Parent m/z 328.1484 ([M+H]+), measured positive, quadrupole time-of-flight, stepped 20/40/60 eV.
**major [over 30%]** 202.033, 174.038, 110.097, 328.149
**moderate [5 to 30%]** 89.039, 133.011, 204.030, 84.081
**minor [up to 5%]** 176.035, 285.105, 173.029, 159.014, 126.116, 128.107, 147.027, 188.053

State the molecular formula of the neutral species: C18H21N3OS. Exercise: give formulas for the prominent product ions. 202.033 C11H8NOS+; 174.038 C10H8NS+; 110.097 C7H12N+; 89.039 C7H5+; 84.081 C5H10N+. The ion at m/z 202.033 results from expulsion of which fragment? C7H14N2. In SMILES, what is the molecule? Cc1nc(-c2ccc(C(=O)N3CC(N4CCCC4)C3)cc2)cs1.
